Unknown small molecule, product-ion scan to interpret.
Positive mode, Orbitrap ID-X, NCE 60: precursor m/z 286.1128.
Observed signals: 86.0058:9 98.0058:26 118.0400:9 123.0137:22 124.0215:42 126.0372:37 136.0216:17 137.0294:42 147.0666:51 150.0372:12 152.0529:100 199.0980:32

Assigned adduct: [M+H]+. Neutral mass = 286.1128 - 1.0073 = 285.1055 Da.
My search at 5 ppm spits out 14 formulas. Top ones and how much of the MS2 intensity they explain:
C11H16FN5OS -1.5 ppm, 92%
C14H15N5S +2.5 ppm, 100%
C10H20FNO5S +3.2 ppm, 10%
C13H20ClN3S -3.9 ppm, 79%
C14H15N5S explains the most fragment signal, so it is taken as the formula (+2.5 ppm, 10 rings plus double bonds).
Main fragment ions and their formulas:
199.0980 C11H11N4+, loss of C3H5NS
152.0529 C8H10NS+, loss of C6H6N4
147.0666 C7H7N4+, loss of C7H9NS
137.0294 C7H7NS+, loss of C7H9N4
136.0216 C7H6NS+, loss of C7H10N4
126.0372 C6H8NS+, loss of C8H8N4
124.0215 C6H6NS+, loss of C8H10N4
123.0137 C6H5NS+, loss of C8H11N4
98.0058 C4H4NS+, loss of C10H12N4
Bond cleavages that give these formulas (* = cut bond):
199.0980 *C1CCN(c2ncnc3[nH]ccc23)CC1
152.0529 *CCC(CC*)c1nccs1
98.0058 *C(*)c1nccs1
So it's c1csc(C2CCN(c3ncnc4[nH]ccc34)CC2)n1, which fits C14H15N5S.
